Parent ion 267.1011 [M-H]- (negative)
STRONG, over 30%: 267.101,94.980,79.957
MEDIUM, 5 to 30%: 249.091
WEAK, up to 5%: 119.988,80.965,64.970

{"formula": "C9H20N2O5S", "precursor_ion": "C9H19N2O5S-", "fragments": "249.091 C9H17N2O4S-, 94.980 CH3O3S-, 79.957 O3S-", "neutral_losses": "H2O (water) to 249.091", "diagnostic_ions": "79.957 = SO3 radical anion", "class": "Diazinanes / Piperazines", "name": "HEPPSO", "smiles": "O=S(=O)(O)CC(O)CN1CCN(CCO)CC1", "instrument": "Orbitrap ID-X", "collision_energy": "45% (normalized)"}
